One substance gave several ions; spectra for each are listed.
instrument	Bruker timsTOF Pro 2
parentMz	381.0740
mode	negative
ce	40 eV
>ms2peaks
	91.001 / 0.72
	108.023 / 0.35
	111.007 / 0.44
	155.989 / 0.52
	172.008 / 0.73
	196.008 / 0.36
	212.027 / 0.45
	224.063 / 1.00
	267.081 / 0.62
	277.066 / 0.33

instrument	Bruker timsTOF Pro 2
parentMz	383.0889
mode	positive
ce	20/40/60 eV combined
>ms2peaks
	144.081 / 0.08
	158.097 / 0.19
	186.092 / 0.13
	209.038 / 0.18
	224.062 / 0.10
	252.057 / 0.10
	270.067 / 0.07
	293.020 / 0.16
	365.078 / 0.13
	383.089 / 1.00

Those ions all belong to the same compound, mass 382.0813 from 381.0740 as [M-H]-, 382.0816 from 383.0889 as [M+H]+.
Molecular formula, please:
C14H17F3N2O5S
Identify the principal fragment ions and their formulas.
from the [M+H]+ precursor, 365.078 C14H16F3N2O4S+; 293.020 C10H8F3N2O3S+; 252.057 C11H12N2O3S+; 186.092 C12H12NO+; 158.097 C11H12N+
Give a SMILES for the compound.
CC1(C)CN(c2ccc(S(N)(=O)=O)cc2C(=O)O)CC(C(F)(F)F)O1
